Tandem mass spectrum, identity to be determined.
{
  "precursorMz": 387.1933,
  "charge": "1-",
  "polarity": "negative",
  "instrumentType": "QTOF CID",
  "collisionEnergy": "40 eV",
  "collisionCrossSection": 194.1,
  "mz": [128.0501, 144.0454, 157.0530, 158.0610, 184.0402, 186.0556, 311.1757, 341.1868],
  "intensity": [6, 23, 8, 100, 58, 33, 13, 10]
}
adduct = [M+HCOO]-
formula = C20H26N2O3
smiles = C1N(C(=O)Cn2ccc(=O)c3ccccc32)CCCC1(CO)C(C)C
